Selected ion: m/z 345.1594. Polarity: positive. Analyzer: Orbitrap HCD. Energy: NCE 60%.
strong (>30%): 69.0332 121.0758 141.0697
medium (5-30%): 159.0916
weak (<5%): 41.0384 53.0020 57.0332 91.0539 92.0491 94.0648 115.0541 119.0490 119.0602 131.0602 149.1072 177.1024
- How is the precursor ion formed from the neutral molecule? [M+H]+
- Give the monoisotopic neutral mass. 344.1525
- Annotated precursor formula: C22H21N2O2+
- Interpreted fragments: 159.0916 C10H11N2+, 141.0697 C11H9+, 131.0602 C8H7N2+, 121.0758 C7H9N2+, 69.0332 C4H5O+
- Assign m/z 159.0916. C10H11N2+
- Single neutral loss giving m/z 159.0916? C12H10O2
- What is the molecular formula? C22H20N2O2
- What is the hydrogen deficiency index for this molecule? 14
- Anyone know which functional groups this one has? amide; lactam; benzene ring
- Predicted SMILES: CC1CN(C(=O)Cc2cccc3ccccc23)c2ccccc2NC1=O
